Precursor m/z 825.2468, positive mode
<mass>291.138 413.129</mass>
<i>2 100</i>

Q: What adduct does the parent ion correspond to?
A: [2M+H]+
Q: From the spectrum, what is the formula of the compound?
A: C20H20N4O4S
Q: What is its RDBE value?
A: 13
Q: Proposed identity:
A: 4-(carbamoylmethanesulfonyl)-N-[3-(3,5-dimethyl-1H-pyrazol-1-yl)phenyl]benzamide
Q: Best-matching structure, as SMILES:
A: Cc1cc(C)n(-c2cccc(NC(=O)c3ccc(S(=O)(=O)CC(N)=O)cc3)c2)n1
Q: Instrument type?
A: Bruker timsTOF Pro 2
Q: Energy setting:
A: 20/40/60 eV combined
Q: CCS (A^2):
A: 277.0
